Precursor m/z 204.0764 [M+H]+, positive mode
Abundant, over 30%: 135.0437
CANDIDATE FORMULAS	C7H13ClF3N (+1.3 ppm), C10H9N3O2 (-1.7 ppm), C5H10ClN7 (+2.5 ppm), C5H9F4N3O (+4.7 ppm)
FORMULA	C10H9N3O2
SMILES	O=C(O)c1cccc(Cn2ccnn2)c1
INSTRUMENT	Orbitrap ID-X
COLLISION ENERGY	NCE 30%
